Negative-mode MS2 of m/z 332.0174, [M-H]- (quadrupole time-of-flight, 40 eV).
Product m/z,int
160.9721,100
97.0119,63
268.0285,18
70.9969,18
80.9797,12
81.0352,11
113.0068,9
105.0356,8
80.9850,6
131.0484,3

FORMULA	C11H12FN3O4S2
RDBE	7
SMILES	Cc1cc(S(=O)(=O)Nc2cnn(CCF)c2)sc1C(=O)O
NAME	5-{[1-(2-fluoroethyl)-1H-pyrazol-4-yl]sulfamoyl}-3-methylthiophene-2-carboxylic acid
